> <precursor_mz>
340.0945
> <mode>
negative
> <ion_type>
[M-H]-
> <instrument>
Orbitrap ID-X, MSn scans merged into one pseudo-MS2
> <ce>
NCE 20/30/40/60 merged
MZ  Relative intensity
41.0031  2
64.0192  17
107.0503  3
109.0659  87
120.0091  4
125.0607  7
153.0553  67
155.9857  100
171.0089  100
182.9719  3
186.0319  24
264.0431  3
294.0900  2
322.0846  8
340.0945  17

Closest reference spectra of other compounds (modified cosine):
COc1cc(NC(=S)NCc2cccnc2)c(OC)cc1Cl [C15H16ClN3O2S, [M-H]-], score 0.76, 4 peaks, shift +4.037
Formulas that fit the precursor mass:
C10H20F4NO5P (+0.7 ppm), C16H21FNO2PS (+0.9 ppm), C7H19ClF3N7OS (+1.6 ppm), C18H11N7O (-2.1 ppm), C16H20ClNO5 (-3.6 ppm); 37 CHNOPSFCl formulas within 5 ppm
Formula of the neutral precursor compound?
C16H20ClNO5
Which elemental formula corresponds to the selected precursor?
C16H19ClNO5-
Q: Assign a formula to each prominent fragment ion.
186.0319 C8H9ClNO2-, 153.0553 C8H9O3-, 109.0659 C7H9O-
Detected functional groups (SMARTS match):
carboxylic acid; amide; methoxy; benzene ring; aryl chloride
Output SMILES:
c1(Cl)cc(OC)c(NC(=O)C2CCCCC2C(=O)O)cc1OC
Record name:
2-[(4-chloro-2,5-dimethoxyphenyl)carbamoyl]cyclohexanecarboxylic acid
